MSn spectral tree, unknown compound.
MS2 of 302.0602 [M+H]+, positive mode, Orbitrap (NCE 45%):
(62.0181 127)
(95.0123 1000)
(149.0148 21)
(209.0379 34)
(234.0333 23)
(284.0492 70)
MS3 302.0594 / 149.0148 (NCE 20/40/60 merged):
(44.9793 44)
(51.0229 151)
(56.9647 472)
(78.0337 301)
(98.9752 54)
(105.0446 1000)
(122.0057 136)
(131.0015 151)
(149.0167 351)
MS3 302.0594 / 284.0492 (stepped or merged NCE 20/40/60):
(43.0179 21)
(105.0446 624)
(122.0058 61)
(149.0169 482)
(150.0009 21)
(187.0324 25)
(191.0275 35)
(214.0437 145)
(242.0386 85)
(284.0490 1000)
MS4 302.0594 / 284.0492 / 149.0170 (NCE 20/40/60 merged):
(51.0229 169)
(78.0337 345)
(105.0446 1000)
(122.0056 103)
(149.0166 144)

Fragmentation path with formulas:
C14H12N3O3S+, minus H2O gives C14H10N3O2S+, minus C7H5NO2 gives C7H5N2S+
- What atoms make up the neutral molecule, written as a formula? C14H11N3O3S
- Connectivity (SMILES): N(C(=O)c1ccco1)c1nc2ccc(NC(C)=O)cc2s1
